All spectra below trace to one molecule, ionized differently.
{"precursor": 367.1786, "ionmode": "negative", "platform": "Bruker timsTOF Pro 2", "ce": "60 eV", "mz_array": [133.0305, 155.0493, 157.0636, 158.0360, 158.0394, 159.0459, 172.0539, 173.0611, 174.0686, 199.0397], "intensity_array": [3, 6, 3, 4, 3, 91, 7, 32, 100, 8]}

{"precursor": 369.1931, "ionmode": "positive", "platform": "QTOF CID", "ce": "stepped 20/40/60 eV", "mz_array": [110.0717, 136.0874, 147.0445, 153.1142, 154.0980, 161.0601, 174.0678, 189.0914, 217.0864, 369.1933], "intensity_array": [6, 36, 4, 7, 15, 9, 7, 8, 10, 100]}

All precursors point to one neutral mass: 368.1859 from 367.1786 as [M-H]-; 368.1858 from 369.1931 as [M+H]+.
Q: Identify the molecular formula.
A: C20H24N4O3
Q: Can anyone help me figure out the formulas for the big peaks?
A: from the [M-H]- precursor, 199.0397 C12H7O3-, 174.0686 C9H8N3O-, 173.0611 C11H9O2-, 159.0459 C10H7O2-, 155.0493 C11H7O-
Q: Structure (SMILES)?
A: c12ccc(OC)cc1C1(CCO2)CC1C(=O)NC1CCc2nc(C)nn2C1
